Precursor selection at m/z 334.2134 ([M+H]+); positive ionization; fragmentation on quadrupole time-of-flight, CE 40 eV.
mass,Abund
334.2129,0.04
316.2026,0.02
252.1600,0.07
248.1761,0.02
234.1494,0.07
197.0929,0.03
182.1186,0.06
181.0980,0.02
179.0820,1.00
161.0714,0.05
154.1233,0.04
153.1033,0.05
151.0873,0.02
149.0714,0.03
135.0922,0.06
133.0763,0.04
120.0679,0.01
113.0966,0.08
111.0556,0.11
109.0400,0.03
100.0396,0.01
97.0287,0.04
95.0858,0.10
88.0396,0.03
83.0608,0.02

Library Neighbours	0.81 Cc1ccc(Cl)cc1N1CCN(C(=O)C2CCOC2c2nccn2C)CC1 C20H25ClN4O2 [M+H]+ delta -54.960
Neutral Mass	333.2052
Candidate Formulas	C16H32NO4P (-2.3 ppm), C18H27N3O3 (+2.6 ppm), C16H24FN7 (-4.8 ppm), C18H27F4N (-5.5 ppm), C23H27NO (-9.4 ppm); 18 CHNOPSFCl formulas within 10 ppm
Formula	C18H27N3O3
Smiles	C1CCC2(CC1)CN(C(=O)C1CCOC1c1nccn1C)CCO2
